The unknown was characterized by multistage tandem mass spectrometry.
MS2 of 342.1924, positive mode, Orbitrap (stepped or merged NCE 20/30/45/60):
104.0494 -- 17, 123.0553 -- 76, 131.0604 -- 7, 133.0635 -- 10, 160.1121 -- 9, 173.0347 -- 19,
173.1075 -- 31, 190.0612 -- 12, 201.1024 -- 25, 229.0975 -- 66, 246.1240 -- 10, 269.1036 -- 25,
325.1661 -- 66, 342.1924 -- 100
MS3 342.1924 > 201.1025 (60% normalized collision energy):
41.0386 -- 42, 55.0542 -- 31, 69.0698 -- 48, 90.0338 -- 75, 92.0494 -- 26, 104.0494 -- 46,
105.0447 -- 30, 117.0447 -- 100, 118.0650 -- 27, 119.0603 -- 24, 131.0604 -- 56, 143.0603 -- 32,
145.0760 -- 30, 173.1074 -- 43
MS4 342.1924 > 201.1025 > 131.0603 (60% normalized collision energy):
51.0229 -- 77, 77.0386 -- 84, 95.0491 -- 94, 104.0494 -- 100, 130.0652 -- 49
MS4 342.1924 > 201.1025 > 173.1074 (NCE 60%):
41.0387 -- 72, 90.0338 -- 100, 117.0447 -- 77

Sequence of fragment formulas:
C18H24N5O2+ -(C6H11N3O)-> C12H13N2O+ -(C4H6O)-> C8H7N2+
C18H24N5O2+ -(C6H11N3O)-> C12H13N2O+ -(CO)-> C11H13N2+
adduct: [M+H]+
formula: C18H23N5O2
smiles: Cc1cc(C(=O)Nc2ccc(C(N)=O)c(N3CCCCC3)c2)n(C)n1
